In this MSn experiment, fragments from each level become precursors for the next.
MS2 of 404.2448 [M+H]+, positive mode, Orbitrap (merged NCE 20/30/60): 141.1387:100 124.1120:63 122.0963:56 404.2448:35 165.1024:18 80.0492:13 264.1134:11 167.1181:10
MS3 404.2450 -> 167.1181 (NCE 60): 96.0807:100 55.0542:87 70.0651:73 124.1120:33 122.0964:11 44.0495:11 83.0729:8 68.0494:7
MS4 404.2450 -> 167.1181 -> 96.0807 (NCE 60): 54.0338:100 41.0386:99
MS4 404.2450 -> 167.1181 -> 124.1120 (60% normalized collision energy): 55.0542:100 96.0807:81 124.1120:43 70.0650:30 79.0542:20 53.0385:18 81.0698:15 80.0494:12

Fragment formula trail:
C24H30N5O+ -(C15H15N3)-> C9H15N2O+ -(C3H5NO)-> C6H10N+
C24H30N5O+ -(C15H15N3)-> C9H15N2O+ -(CHNO)-> C8H14N+
1. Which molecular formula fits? C24H29N5O
2. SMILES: O=C(NCc1cccc(Cn2cnc3ccccc32)c1)NC1CCN2CCCC2C1
